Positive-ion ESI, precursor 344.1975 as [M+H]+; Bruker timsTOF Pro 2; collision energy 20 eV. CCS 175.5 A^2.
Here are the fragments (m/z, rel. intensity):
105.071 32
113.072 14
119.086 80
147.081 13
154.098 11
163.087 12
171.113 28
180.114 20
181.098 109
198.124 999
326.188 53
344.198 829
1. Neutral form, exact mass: 343.1896
2. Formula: C19H25N3O3
3. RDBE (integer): 9
4. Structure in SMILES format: CCn1cc(OC2COCC2NC(=O)CCc2ccccc2C)cn1
